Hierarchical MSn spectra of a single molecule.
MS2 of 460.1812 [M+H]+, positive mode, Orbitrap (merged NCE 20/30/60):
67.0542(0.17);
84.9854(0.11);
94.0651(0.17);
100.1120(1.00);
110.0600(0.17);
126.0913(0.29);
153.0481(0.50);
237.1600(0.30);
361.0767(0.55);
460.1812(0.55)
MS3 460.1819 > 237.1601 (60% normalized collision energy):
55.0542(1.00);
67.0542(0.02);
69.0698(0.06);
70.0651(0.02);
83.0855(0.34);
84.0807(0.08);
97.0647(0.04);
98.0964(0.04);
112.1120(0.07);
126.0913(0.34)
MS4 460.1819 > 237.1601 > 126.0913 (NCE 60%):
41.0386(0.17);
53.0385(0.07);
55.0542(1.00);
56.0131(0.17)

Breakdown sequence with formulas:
C22H27FN5O3S+ -(C9H6FN3OS)-> C13H21N2O2+ -(C6H9NO)-> C7H12NO+
Formula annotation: C22H26FN5O3S. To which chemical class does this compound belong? Benzenoids > Benzene and substituted derivatives > Anilides. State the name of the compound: N-(4-fluorophenyl)-5-[3-(4-methylpiperidine-1-carbonyl)piperidine-1-carbonyl]-1,3,4-thiadiazole-2-carboxamide. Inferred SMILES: CC1CCN(C(=O)C2CCCN(C(=O)c3nnc(C(=O)Nc4ccc(F)cc4)s3)C2)CC1.
